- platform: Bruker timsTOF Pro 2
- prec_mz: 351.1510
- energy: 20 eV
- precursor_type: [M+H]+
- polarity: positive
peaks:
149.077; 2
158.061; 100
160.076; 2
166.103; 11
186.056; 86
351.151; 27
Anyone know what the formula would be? C21H19FN2O2
Assigned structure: c1ccc2c(c1)C(=O)N(CC(=O)N1CCCC1c1cccc(F)c1)C2=C
